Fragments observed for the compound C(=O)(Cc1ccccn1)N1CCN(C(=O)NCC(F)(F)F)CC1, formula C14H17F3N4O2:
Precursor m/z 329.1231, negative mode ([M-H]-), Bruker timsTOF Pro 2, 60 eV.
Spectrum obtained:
Big peaks: 92.0504 [C6H6N-]
Mid-size peaks: 68.9965 [CF3-]	103.9945 [C3F2NO-]	118.0303 [C7H4NO-]	118.0330
Small peaks: 90.0339 [C6H4N-]
Ion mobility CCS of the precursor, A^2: 176.9
